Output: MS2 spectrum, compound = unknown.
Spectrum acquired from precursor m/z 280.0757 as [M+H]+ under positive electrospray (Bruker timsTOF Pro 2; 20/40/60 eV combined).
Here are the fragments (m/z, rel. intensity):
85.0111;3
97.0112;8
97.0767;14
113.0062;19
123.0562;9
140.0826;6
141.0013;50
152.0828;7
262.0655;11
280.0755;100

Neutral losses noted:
H2O (water) to 262.0655
Elemental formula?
C12H13N3O3S
SMILES:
c1cc(C(=O)O)sc1CNC(=O)c1cc(C)nn1C
